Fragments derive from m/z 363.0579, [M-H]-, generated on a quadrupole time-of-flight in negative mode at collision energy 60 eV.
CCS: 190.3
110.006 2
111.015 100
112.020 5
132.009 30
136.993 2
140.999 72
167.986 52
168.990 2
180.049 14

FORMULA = C17H17ClN2O3S
RDBE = 10
SMILES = COc1ccc(Cl)cc1NC(=O)c1sc(NC(=O)C2CC2)cc1C
